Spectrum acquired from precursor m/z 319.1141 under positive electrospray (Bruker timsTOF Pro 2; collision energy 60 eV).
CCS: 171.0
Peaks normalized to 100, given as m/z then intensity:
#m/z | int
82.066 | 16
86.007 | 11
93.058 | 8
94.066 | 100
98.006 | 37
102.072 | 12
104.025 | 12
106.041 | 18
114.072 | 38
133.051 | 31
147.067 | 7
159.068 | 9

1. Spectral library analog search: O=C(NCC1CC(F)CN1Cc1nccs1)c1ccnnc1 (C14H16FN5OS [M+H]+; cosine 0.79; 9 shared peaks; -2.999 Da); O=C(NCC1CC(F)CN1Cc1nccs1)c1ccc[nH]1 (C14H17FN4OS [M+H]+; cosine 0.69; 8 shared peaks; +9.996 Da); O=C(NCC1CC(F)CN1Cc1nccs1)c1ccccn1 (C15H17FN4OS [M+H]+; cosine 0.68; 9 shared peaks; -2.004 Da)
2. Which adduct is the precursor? [M+H]+
3. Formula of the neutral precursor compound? C14H15FN6S
4. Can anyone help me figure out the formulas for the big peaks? 114.072 C6H9FN+, 98.006 C4H4NS+, 94.066 C6H8N+
5. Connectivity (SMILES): N#Cc1cnc(NCC2CC(F)CN2Cc2nccs2)cn1
